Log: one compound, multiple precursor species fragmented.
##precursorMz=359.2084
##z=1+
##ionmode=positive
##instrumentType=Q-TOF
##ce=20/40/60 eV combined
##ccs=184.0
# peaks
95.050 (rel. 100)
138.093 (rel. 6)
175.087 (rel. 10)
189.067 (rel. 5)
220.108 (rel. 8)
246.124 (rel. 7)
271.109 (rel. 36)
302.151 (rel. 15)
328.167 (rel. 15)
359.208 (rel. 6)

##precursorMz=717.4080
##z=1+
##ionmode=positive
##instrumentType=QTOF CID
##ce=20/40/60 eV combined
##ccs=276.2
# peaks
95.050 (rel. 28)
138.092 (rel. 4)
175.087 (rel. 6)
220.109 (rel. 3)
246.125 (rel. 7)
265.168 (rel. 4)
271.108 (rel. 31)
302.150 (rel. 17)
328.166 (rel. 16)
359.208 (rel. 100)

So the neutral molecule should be 358.2011 from 359.2084 as [M+H]+, 358.2004 from 717.4080 as [2M+H]+.
formula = C19H26N4O3
fragments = from the [2M+H]+ precursor, 359.208 C19H27N4O3+; 328.166 C18H22N3O3+; 302.150 C16H20N3O3+; 246.125 C13H16N3O2+; 95.050 C6H7O+
smiles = c1cc(C)c(CN(CC)C(=O)C2CCC(=O)N(C)C2c2ccnn2C)o1
